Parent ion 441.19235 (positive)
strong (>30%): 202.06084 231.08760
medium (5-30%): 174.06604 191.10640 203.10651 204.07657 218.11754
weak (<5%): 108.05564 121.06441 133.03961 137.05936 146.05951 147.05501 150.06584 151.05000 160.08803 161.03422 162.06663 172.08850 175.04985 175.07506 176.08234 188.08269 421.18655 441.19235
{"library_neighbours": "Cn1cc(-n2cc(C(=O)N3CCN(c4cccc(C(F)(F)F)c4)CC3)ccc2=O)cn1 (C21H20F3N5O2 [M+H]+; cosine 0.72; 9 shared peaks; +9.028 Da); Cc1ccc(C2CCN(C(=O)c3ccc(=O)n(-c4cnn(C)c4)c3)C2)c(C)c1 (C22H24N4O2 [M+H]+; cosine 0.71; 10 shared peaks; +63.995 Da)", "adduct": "[M+H]+", "formula": "C23H25FN4O4", "precursor_ion": "C23H26FN4O4+", "fragments": "231.08760 C11H11N4O2+; 218.11754 C13H16NO2+; 204.07657 C10H10N3O2+; 203.10651 C13H15O2+; 202.06084 C10H8N3O2+; 191.10640 C12H15O2+; 176.08234 C9H10N3O+; 174.06604 C9H8N3O+", "smiles": "c1(OC)cc(OC)cc(C2(F)CCN(C(=O)c3ccc(=O)n(-c4cnn(C)c4)c3)CC2)c1", "instrument": "Orbitrap ID-X", "collision_energy": "NCE 45%"}
